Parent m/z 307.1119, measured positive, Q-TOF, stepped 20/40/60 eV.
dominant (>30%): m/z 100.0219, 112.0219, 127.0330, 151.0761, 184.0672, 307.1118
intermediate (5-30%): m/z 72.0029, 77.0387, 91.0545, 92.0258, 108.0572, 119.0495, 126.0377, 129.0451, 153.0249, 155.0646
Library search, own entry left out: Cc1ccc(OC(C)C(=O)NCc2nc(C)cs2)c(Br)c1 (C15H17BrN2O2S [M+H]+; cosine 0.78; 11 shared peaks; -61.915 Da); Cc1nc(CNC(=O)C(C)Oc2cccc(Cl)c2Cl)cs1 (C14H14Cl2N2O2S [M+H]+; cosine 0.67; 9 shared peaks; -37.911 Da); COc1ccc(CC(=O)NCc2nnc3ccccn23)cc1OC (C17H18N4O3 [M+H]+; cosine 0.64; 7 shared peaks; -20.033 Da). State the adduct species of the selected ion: [M+H]+. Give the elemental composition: C15H18N2O3S. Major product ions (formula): 151.0761 C9H11O2+, 127.0330 C5H7N2S+, 112.0219 C5H6NS+. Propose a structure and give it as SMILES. COc1ccc(OC(C)C(=O)NCc2nc(C)cs2)cc1. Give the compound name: 2-(4-methoxyphenoxy)-N-[(4-methyl-1,3-thiazol-2-yl)methyl]propanamide.
